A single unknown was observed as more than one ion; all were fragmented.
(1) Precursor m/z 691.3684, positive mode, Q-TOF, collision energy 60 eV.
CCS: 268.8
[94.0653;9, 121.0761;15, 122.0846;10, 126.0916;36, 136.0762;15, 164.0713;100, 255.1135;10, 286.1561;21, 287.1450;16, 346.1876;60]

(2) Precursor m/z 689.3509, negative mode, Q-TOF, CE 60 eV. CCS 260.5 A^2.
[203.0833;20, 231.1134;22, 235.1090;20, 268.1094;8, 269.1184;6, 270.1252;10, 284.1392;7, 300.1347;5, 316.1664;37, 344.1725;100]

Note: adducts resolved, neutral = 345.1806 from 691.3684 as [2M+H]+; 345.1791 from 689.3509 as [2M-H]-.
formula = C17H23N5O3
fragments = from the [2M+H]+ precursor, 346.1876 C17H24N5O3+, 164.0713 C9H10NO2+, 136.0762 C8H10NO+, 122.0846 C7H10N2+, 121.0761 C7H9N2+
name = 4-[(3S,4S)-3-methoxy-4-(1-methyl-1H-1,2,3-triazol-4-yl)pyrrolidine-1-carbonyl]-6-(propan-2-yl)pyridin-2-ol
smiles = COC1CN(C(=O)c2cc(O)nc(C(C)C)c2)CC1c1cn(C)nn1
